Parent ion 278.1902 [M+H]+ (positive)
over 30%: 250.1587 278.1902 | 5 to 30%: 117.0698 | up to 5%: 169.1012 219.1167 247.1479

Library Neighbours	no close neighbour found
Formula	C20H23N
Fragments	250.1587 C18H20N+, 169.1012 C13H13+, 117.0698 C9H9+
Smiles	CNCCCC12CCC(c3ccccc31)c1ccccc12
Name	maprotiline
Instrument	Orbitrap ID-X
Collision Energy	NCE 20
